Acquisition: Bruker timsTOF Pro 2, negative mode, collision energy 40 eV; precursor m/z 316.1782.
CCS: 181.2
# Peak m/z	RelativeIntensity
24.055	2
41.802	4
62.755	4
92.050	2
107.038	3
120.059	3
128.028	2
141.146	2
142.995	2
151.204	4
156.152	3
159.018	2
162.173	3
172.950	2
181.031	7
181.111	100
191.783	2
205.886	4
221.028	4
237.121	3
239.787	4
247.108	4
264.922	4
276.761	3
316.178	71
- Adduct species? [M-H]-
- So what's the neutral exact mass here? 317.1852
- Which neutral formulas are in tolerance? C16H23N5O2 (+1.0 ppm), C11H23F4N5O (+5.1 ppm), C10H25F2N5O4 (-6.3 ppm), C16H28FNO2S (+9.5 ppm), C13H27N5O2S (-9.7 ppm); 15 CHNOPSFCl formulas within 10 ppm
- Composition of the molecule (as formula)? C16H23N5O2
- Formula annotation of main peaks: 247.108 C11H13N5O2-, 181.111 C8H13N4O-, 120.059 C6H6N3-
- Substructures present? amide
- Structure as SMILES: CCCc1[nH]ccc1C(=O)N(C)CC1OCCC1c1ncn[nH]1
